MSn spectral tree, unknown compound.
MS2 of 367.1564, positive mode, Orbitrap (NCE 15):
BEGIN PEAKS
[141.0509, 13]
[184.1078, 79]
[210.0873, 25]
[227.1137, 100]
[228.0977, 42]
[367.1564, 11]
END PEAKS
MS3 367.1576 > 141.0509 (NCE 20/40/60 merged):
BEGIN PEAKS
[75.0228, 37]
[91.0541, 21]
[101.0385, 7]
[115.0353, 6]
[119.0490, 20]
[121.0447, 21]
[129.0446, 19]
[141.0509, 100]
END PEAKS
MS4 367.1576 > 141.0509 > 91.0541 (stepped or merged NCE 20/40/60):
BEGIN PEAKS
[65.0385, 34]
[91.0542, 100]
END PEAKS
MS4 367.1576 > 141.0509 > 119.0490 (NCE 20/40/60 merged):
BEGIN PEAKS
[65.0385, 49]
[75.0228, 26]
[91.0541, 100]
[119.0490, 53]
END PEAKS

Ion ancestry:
C17H21F2N4O3+ -(C9H14N4O3)-> C8H7F2+ -(CF2)-> C7H7+
1. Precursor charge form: [M+H]+
2. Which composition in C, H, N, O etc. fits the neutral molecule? C17H20F2N4O3
3. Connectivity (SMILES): c1ccc(C(C)NC(=O)N2CCC3(CC2)NC(=O)N(C)C3=O)c(F)c1F
